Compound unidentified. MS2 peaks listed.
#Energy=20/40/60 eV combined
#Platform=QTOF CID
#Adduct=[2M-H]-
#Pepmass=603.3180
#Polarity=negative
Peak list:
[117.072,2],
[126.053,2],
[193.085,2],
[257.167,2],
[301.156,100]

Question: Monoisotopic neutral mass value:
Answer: 302.1630
Question: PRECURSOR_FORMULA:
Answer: C34H43N4O6-
Question: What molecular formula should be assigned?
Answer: C17H22N2O3
Question: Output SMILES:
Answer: O=C(CN1CCCC1C(=O)O)NCC1(c2ccccc2)CC1
